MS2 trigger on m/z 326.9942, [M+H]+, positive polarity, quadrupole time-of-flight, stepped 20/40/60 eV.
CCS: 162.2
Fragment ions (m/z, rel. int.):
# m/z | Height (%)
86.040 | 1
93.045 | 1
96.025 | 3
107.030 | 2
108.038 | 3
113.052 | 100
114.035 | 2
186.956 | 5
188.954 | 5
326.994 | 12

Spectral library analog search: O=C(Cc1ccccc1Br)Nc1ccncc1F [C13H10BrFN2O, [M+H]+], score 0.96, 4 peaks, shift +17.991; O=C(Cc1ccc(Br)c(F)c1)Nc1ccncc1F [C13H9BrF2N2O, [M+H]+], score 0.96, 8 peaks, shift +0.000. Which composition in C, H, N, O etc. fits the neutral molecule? C13H9BrF2N2O. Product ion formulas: 186.956 C7H5BrF+, 108.038 C7H5F+, 96.025 C5H3FN+. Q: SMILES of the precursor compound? O=C(Cc1cc(F)ccc1Br)Nc1ccncc1F.
